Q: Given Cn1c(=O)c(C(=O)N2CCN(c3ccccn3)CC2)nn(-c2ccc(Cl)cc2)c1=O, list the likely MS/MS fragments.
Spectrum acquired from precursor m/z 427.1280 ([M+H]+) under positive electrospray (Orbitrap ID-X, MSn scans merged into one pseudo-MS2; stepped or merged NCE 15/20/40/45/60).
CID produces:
strong (>30%): 75.023 139.005 427.127
medium (5-30%): 110.999 121.076 129.010 282.028 307.059
